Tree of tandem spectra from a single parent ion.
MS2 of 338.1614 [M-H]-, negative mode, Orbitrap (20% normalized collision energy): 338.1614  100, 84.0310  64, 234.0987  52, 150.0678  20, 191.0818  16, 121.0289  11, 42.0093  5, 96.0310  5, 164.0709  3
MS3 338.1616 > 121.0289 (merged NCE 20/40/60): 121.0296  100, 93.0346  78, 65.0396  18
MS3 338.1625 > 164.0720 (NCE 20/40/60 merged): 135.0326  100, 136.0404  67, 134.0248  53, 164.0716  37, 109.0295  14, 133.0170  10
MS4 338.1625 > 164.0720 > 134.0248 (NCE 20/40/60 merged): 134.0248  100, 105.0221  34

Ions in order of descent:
C18H20N5O2- -(C9H10N4)-> C9H10NO2- -(C2H6)-> C7H4NO2-
Give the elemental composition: C18H21N5O2
What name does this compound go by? N-{3-ethoxy-2-[(4-methylbenzyl)oxy]benzyl}-2H-tetrazol-5-amine
What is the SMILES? CCOc1cccc(CNc2nn[nH]n2)c1OCc1ccc(C)cc1
